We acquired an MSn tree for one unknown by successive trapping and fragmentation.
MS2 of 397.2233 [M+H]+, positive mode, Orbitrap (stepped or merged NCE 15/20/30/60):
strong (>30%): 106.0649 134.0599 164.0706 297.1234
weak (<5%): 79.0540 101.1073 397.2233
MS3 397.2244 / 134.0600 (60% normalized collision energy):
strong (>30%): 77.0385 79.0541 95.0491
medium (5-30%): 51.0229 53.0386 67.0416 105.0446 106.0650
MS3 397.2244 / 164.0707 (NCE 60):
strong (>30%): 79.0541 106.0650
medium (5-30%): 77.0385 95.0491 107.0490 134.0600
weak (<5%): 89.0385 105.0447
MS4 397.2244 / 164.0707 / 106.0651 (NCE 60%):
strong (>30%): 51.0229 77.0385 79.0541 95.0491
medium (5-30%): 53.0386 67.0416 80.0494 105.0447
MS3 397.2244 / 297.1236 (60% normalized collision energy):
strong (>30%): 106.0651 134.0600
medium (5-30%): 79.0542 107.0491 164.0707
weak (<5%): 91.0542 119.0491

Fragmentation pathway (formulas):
C22H29N4O3+, minus C14H21N3O2 gives C8H8NO+
C22H29N4O3+, minus C13H19N3O gives C9H10NO2+, minus C2H2O2 gives C7H8N+
C22H29N4O3+, minus C5H12N2 gives C17H17N2O3+
formula	C22H28N4O3
smiles	Cc1ccc(NC(=O)NCC(c2ccc3c(c2)OCO3)N2CCN(C)CC2)cc1
